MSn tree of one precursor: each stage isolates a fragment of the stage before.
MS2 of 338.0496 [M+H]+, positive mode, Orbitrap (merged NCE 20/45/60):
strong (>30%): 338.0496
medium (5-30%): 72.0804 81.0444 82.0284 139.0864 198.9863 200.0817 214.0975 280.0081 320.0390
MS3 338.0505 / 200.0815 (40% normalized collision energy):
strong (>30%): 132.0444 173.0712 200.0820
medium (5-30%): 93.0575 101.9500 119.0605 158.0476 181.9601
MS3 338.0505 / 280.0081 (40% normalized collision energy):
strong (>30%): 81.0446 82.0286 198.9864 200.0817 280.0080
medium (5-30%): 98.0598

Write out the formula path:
C14H17BrN3O2+, minus C3H7BrO gives C11H10N3O+
C14H17BrN3O2+, minus C3H6O gives C11H11BrN3O+
FORMULA: C14H16BrN3O2
SMILES: CC(O)CN(C)c1cc(Oc2ccccc2Br)ncn1
